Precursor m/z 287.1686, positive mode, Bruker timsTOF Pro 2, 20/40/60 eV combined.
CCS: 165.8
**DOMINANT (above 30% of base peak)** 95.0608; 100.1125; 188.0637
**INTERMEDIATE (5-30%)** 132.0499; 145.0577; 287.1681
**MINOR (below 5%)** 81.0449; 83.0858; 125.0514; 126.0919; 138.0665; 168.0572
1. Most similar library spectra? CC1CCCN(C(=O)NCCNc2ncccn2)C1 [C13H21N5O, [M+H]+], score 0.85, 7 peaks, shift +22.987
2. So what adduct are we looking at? [M+H]+
3. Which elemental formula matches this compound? C13H20F2N4O
4. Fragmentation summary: 188.0637 C7H8F2N3O+; 100.1125 C6H14N+; 95.0608 C5H7N2+
5. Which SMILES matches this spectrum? N1(C(=O)NCCc2nccn2C(F)F)CCC(C)CC1
